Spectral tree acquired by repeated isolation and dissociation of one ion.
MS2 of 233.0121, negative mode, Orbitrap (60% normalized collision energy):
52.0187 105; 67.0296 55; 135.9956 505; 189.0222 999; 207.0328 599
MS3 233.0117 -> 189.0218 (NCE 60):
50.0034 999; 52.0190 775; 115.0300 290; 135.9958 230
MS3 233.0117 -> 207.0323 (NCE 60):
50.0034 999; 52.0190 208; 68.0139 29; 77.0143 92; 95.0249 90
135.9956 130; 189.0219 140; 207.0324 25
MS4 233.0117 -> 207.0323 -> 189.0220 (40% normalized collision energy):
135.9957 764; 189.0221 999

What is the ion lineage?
C11H6ClN2O2- -(CO2)-> C10H6ClN2-
- Ionized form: [M-H]-
- What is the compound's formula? C11H7ClN2O2
- Top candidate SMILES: O=C(O)c1cnc(-c2ccccc2Cl)nc1
- Title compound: 2-(2-CHLOROPHENYL)PYRIMIDINE-5-CARBOXYLIC ACID
